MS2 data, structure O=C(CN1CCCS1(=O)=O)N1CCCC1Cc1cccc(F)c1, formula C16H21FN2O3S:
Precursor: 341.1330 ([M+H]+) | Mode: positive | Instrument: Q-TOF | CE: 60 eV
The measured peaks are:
Ion m/z, Int. %, ion
136.023, 6, 
135.061, 10, C9H8F+
134.028, 100, C4H8NO2S+
133.045, 2, C9H6F+
115.055, 4, 
109.045, 58, C7H6F+
83.029, 6, 
70.065, 31, C4H8N+
68.049, 4, C4H6N+
CCS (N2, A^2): 172.0
